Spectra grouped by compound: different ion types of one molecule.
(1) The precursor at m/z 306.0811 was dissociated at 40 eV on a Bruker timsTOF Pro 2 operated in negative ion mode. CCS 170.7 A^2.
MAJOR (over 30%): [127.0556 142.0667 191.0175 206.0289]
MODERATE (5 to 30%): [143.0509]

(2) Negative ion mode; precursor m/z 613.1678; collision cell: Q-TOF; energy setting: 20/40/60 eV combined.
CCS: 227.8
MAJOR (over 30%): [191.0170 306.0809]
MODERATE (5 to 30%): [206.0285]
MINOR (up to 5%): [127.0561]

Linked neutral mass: 307.0884 from 306.0811 as [M-H]-; 307.0875 from 613.1678 as [2M-H]-
Composition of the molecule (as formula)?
C15H17NO4S
Write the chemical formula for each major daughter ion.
from the [M-H]- precursor, 206.0289 C10H8NO2S-; 191.0175 C10H7O2S-; 127.0556 C10H7-
Suggested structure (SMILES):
O=S(=O)(NC(C(=O)O)C(C)C)c1ccc2ccccc2c1
Chemical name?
3-methyl-2-(naphthalene-2-sulfonamido)butanoic acid
